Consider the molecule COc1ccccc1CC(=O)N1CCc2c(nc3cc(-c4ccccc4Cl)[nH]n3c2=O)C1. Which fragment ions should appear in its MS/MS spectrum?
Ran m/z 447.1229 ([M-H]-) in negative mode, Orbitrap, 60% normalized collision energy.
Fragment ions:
297.0541:100[C15H10ClN4O-] 299.0697:46[C15H12ClN4O-] 262.0852:26 242.0371:18 270.0435:17[C14H9ClN3O-] 269.0480:13[C15H10ClN2O-] 261.0774:12[C15H9N4O-] 271.0600:10 133.0289:8 325.0492:7[C16H10ClN4O2-] 244.0528:7 295.0386:6[C15H8ClN4O-] 281.0354:5 106.0419:3 41.9980:3[CNO-] 229.0293:3
